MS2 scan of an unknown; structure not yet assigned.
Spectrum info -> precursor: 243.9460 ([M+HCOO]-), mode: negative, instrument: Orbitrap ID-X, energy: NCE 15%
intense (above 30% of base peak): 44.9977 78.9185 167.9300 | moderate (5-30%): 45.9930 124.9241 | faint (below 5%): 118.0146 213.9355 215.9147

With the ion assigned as [M+HCOO]-, the free molecule has mass 243.9460 - 44.9982 = 198.9478.
The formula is C3H6BrNO4 (-1.1 ppm, RDBE 1).
Fragment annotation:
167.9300 C2H3BrNO3-, loss of C2H4O3
78.9185 Br-, loss of C4H7NO6; bromide
45.9930 NO2-, loss of C4H7BrO4
What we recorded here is bronopol, with formula C3H6BrNO4 and SMILES O=[N+]([O-])C(Br)(CO)CO.
